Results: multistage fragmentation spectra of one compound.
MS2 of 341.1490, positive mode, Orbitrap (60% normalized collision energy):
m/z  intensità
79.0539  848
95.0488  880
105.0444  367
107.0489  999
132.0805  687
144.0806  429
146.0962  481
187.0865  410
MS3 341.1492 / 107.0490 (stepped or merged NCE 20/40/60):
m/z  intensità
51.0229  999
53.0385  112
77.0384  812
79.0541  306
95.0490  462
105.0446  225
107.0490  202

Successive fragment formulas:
C19H21N2O4+, minus C12H14N2O3 gives C7H7O+
1. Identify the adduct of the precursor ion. [M+H]+
2. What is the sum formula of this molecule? C19H20N2O4
3. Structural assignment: COC(=O)N1CCc2ccc(NC(=O)COc3ccccc3)cc2C1
